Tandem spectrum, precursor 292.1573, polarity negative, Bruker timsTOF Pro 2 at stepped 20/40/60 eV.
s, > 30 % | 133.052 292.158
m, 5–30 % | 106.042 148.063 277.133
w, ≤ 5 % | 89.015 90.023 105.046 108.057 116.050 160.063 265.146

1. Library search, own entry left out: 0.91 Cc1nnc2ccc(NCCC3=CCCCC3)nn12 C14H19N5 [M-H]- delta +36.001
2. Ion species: [M-H]-
3. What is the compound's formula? C17H19N5
4. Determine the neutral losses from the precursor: CH3 (a methyl radical) to 277.133
5. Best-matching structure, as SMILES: Cc1nnc2ccc(NC3C(c4ccccc4)C3(C)C)nn12
